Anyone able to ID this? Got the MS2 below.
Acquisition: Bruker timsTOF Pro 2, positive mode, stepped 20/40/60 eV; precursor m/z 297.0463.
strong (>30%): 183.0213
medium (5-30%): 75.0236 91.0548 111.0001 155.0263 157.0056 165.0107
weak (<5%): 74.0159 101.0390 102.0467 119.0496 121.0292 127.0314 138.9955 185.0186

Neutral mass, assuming [M+H]+: 297.0463 - 1.0073 = 296.0390 Da.
Mass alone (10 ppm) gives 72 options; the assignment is C13H13ClN2O2S, error +1.3 ppm, RDBE 8.
Diagnostic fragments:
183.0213 C9H8ClO2+, loss of C4H6N2S
165.0107 C9H6ClO+, loss of C4H8N2OS
157.0056 C7H6ClO2+, loss of C6H8N2S
155.0263 C8H8ClO+, loss of C5H6N2OS
111.0001 C6H4Cl+, loss of C7H10N2O2S
91.0548 C7H7+, loss of C6H7ClN2O2S; benzyl/tropylium
75.0236 C6H3+, loss of C7H11ClN2O2S
We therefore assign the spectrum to Clc1cc(CNCc2cncs2)cc2c1OCCO2, a compound of formula C13H13ClN2O2S.
